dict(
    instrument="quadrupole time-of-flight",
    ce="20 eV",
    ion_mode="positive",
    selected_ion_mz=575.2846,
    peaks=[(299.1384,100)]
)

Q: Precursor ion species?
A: [2M+Na]+
Q: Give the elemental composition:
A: C15H20N2O3
